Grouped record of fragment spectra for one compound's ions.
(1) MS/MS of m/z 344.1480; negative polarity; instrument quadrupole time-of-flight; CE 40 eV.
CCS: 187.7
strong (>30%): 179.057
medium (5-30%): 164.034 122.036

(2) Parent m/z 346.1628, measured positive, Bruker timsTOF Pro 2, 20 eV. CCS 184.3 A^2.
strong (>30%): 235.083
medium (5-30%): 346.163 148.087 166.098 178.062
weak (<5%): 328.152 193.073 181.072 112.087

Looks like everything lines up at 345.1553 from 344.1480 as [M-H]-, 345.1555 from 346.1628 as [M+H]+ neutral.
formula: C15H19N7O3
fragments: from the [M-H]- precursor, 179.057 C7H7N4O2-; 122.036 C5H4N3O-
smiles: Cc1nn(C)cc1NC(=O)CCn1cnc2c1c(=O)n(C)c(=O)n2C
